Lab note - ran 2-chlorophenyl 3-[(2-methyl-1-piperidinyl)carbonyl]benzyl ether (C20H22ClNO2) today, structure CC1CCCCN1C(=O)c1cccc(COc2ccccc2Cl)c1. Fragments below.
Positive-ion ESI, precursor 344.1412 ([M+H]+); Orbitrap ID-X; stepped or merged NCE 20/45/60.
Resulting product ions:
55.054 <0.048>[C4H7+]  90.046 <0.167>[C7H6+]  91.054 <0.107>[C7H7+]  98.096 <0.023>[C6H12N+]  118.041 <0.729>  119.049 <0.348>[C8H7O+]  215.129 <0.044>  216.138 <0.062>[C14H18NO+]  217.146 <0.692>[C14H19NO+]  245.036 <0.080>[C14H10ClO2+]  344.141 <1.000>[C20H23ClNO2+]
